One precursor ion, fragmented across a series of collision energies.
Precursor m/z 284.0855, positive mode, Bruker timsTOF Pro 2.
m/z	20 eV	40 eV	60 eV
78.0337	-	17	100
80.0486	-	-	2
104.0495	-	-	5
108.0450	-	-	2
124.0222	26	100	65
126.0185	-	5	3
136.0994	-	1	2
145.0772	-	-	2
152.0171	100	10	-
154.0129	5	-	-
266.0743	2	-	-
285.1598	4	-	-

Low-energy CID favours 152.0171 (C7H6NOS+), whereas high-energy CID favours 78.0337 (C5H4N+).
{"adduct": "[M+H]+", "fragments": "152.0171 C7H6NOS+; 124.0222 C6H6NS+; 78.0337 C5H4N+", "formula": "C15H13N3OS", "smiles": "N#CCc1ccc(NC(=O)CSc2ccccn2)cc1"}
